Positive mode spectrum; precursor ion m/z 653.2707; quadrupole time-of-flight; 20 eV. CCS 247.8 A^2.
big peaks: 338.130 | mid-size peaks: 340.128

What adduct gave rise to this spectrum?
[2M+Na]+
Anyone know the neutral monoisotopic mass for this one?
315.1405
What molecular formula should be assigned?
C17H21N3OS
